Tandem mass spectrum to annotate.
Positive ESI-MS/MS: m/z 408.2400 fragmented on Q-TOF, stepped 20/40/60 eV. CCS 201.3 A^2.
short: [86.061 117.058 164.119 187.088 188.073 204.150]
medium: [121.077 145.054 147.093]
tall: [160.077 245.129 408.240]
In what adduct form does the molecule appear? [M+H]+. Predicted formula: C23H29N5O2. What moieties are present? amide; methoxy; tertiary amine; aniline nitrogen; benzene ring; pyridine; indole. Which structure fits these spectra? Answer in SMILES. N1(c2ccccn2)CCN(CC(C)NC(=O)Cc2c[nH]c3ccc(OC)cc23)CC1. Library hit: 2-(5-methoxy-1H-indol-3-yl)-N-{1-[4-(pyridin-2-yl)piperazin-1-yl]propan-2-yl}acetamide.
